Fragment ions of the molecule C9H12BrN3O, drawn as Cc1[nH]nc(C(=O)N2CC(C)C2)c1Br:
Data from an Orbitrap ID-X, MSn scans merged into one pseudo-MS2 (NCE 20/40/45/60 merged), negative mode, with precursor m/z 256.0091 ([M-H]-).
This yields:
strong (>30%): 256.0093 [C9H11BrN3O-]
medium (5-30%): 41.9982 [CNO-] 78.9186 [Br-] 158.9562 [C4H4BrN2-] 213.9622 [C6H5BrN3O-]
weak (<5%): 134.0360 [C6H4N3O-]
